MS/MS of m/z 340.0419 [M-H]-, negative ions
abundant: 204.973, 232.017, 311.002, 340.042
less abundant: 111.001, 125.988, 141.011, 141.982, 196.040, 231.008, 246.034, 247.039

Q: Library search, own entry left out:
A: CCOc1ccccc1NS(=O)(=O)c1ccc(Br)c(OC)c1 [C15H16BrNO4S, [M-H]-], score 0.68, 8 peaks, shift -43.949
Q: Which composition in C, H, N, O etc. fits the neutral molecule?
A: C15H16ClNO4S
Q: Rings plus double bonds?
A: 8
Q: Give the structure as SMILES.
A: O=S(=O)(Nc1ccccc1OCC)c1ccc(Cl)c(OC)c1
Q: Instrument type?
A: Bruker timsTOF Pro 2
Q: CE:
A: stepped 20/40/60 eV
Q: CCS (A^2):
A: 175.4
